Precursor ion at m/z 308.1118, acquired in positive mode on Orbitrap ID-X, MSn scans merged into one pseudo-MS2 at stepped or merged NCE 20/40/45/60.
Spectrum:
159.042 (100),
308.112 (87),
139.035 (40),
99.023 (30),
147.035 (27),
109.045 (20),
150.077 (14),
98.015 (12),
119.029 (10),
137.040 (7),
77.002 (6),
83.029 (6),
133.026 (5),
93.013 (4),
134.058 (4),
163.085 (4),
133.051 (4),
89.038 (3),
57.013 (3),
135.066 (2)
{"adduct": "[M+H]+", "formula": "C14H12F3N5", "smiles": "Cn1ncc2c(NCCc3ccc(F)c(F)c3F)ncnc21"}
